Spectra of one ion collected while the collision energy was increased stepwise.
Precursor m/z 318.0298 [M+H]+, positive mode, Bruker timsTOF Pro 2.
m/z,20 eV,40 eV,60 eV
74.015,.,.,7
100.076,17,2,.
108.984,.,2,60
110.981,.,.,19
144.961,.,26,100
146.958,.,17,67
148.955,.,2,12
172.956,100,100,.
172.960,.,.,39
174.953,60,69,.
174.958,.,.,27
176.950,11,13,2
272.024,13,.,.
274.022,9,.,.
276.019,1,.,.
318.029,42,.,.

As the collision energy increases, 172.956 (C7H3Cl2O+) gives way to 144.961 (C6H3Cl2+) as the dominant ion.
Main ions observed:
272.024 C12H12Cl2NO2+, 172.956 C7H3Cl2O+, 144.961 C6H3Cl2+, 108.984 C6H2Cl+, 100.076 C5H10NO+
What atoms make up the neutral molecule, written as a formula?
C13H13Cl2NO4
Best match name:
1-(2,3-dichlorobenzoyl)-3-methoxypyrrolidine-3-carboxylic acid
Enter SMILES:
COC1(C(=O)O)CCN(C(=O)c2cccc(Cl)c2Cl)C1
